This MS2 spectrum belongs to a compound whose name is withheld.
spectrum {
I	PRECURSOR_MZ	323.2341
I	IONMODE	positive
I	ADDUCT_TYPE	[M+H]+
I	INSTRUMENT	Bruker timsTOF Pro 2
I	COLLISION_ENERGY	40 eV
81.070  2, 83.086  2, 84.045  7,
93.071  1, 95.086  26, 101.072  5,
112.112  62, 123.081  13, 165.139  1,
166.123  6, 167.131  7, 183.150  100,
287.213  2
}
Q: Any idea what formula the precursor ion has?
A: C18H31N2O3+
Q: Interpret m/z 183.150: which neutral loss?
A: C8H12O2
Q: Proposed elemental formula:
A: C18H30N2O3
Q: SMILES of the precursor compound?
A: O=C(CC1(O)CCCCC1)NC1CCN(C2CCCCC2)C1=O
